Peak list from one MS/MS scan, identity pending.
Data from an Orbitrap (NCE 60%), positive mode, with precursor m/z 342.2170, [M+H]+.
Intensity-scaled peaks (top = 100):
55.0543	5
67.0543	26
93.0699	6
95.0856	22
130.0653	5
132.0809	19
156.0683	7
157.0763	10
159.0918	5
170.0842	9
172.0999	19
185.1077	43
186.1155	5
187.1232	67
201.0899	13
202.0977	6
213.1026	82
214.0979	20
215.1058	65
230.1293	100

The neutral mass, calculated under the [M+H]+ assumption, is 342.2170 - 1.0073 = 341.2097 Da.
Against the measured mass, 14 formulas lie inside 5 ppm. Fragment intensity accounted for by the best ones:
C10H25F2N9O2 -0.6 ppm, 70%
C15H28ClN7 +0.7 ppm, 64%
C20H27N3O2 -1.8 ppm, 100%
C11H29FN7O2P -2.1 ppm, 68%
C13H24FN9O +2.8 ppm, 51%
C20H27N3O2 is favoured by the fragmentation data (-1.8 ppm; RDBE 9).
Fragments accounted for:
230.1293 C13H16N3O+, loss of C7H12O
214.0979 C12H12N3O+, loss of C8H16O
213.1026 C13H13N2O+, loss of C7H15NO
187.1232 C12H15N2+, loss of C8H13NO2
185.1077 C12H13N2+, loss of C8H15NO2
95.0856 C7H11+, loss of C13H17N3O2
67.0543 C5H7+, loss of C15H21N3O2
Verdict: C(C)c1nc2ccc(C(=O)NC3CCC(CO)CC3)cc2nc1CC (formula C20H27N3O2).
